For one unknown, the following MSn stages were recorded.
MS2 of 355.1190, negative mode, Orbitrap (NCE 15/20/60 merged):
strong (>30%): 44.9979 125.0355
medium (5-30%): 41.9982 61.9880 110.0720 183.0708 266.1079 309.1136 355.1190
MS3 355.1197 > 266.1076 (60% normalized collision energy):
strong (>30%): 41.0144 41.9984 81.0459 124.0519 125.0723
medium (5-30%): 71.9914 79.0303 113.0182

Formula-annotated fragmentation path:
C13H19N6O4S- -(C2H3NO3)-> C11H16N5OS-
Which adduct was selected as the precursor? [M+HCOO]-. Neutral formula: C12H18N6O2S. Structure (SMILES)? Cc1nsc(N2CCN(C(=O)C3(NC(N)=O)CC3)CC2)n1.
